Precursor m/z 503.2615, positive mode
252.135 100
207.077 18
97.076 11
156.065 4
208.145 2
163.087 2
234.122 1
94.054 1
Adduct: [2M+H]+
Formula: C12H17N3O3
Fragments: 252.135 C12H18N3O3+, 207.077 C10H11N2O3+, 97.076 C5H9N2+
Smiles: CCN1C(=O)CC(C(=O)O)C1c1nccn1CC
Instrument: Bruker timsTOF Pro 2
Collision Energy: 40 eV
Ccs: 215.4
